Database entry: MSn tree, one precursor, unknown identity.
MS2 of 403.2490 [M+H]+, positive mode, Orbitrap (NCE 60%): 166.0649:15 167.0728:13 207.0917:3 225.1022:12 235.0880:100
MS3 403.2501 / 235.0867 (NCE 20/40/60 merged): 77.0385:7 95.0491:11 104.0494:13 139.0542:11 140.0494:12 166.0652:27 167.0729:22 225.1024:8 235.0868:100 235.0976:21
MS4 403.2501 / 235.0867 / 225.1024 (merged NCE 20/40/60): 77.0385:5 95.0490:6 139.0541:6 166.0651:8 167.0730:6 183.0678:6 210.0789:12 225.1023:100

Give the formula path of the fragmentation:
C25H31N4O+, minus C10H20N2 gives C15H11N2O+
Which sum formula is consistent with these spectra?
C25H30N4O
Translate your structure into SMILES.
Cc1nc2cc(C(=O)N3CCCC(C4CCCNC4)C3)ccc2n1-c1ccccc1
